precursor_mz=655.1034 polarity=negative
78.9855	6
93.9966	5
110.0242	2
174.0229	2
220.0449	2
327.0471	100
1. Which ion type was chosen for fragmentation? [2M-H]-
2. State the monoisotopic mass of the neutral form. 328.0551
3. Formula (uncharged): C13H16N2O4S2
4. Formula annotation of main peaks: 93.9966 CH4NO2S-; 78.9855 CH3O2S-
5. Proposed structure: Cc1ccsc1CNC(=O)c1ccc(CNS(C)(=O)=O)o1
6. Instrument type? Bruker timsTOF Pro 2
7. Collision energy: stepped 20/40/60 eV
8. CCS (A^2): 239.3
